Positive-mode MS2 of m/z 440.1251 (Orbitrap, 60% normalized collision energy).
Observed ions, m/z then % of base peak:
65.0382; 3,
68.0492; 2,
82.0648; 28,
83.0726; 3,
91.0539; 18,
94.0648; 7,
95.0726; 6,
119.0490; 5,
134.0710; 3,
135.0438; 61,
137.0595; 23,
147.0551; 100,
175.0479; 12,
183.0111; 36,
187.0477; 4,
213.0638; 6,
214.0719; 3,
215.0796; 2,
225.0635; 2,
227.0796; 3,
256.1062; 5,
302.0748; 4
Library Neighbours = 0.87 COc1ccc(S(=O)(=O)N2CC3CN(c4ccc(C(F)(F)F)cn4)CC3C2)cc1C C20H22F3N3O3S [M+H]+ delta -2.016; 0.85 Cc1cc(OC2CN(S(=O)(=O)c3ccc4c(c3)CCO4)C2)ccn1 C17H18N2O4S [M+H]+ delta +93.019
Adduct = [M+H]+
Formula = C20H20F3N3O3S
Diagnostic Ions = 91.0539 = benzyl/tropylium
Smiles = O=S(=O)(c1ccc2c(c1)CCO2)N1CCC2CN(c3ccc(C(F)(F)F)cn3)CC21
Name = 2-[1-(2,3-dihydro-1-benzofuran-5-sulfonyl)-octahydropyrrolo[2,3-c]pyrrol-5-yl]-5-(trifluoromethyl)pyridine
